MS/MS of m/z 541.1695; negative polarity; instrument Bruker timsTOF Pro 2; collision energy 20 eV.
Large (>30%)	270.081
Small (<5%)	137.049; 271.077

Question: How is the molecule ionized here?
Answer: [2M-H]-
Question: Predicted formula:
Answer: C12H17NO4S
Question: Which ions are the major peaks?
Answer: 270.081 C12H16NO4S-
Question: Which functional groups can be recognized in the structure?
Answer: carboxylic acid, sulfonamide, benzene ring
Question: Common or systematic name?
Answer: 3-(diethylsulfamoyl)-4-methylbenzoic acid
Question: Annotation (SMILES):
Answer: C(C)N(CC)S(=O)(=O)c1cc(C(=O)O)ccc1C
